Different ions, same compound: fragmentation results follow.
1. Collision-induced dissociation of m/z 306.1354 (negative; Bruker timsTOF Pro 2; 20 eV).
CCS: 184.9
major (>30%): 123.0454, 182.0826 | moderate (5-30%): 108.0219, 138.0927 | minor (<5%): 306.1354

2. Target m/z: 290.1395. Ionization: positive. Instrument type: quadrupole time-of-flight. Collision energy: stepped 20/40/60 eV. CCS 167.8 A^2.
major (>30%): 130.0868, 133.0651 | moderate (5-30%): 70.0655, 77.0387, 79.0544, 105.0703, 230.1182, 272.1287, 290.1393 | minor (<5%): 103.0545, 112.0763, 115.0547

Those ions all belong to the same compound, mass 307.1427 from 306.1354 as [M-H]-; 307.1428 from 290.1395 as [M+H-H2O]+.
Formula: C16H21NO5
Fragments: from the [M+H-H2O]+ precursor, 272.1287 C16H18NO3+, 230.1182 C14H16NO2+, 133.0651 C9H9O+, 130.0868 C6H12NO2+, 70.0655 C4H8N+
Smiles: COc1ccccc1OCCC(=O)N1CCCC(C(=O)O)C1
